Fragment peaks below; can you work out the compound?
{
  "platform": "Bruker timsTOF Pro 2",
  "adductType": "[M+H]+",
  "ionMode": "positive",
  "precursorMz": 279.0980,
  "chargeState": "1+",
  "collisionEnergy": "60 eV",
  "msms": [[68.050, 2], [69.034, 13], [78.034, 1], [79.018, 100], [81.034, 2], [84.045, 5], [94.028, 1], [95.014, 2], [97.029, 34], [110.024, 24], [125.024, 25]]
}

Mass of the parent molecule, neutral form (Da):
278.0903
What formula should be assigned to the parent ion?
C13H15N2O5+
Fragment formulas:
125.024 C6H5O3+; 97.029 C5H5O2+; 79.018 C5H3O+
Note: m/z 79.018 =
C5H3O+
Precursor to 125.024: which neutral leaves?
C7H10N2O2
Write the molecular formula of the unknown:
C13H14N2O5
Rings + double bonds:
8
Groups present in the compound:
ester, amide, furan
Structural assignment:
c1cc(C(=O)OCC)oc1CNC(=O)c1cc(C)on1
Proposed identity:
ethyl 5-{[(5-methyl-1,2-oxazol-3-yl)formamido]methyl}furan-2-carboxylate
